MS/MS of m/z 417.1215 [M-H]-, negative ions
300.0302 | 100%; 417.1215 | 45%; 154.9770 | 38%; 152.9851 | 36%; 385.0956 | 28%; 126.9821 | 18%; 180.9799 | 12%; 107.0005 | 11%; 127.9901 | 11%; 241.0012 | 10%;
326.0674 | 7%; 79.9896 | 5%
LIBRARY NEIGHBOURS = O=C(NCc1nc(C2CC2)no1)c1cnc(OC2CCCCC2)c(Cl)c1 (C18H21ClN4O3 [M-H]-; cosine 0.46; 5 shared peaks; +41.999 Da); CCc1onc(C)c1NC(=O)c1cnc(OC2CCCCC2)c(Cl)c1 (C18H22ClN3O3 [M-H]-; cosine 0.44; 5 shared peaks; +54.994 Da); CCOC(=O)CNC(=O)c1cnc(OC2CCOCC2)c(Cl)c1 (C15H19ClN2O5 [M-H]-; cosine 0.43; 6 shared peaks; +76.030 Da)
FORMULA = C21H23ClN2O5
SMILES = COC(=O)C(Cc1ccccc1)NC(=O)c1cnc(OC2CCOCC2)c(Cl)c1
INSTRUMENT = Orbitrap ID-X
COLLISION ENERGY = NCE 20/30/60 merged
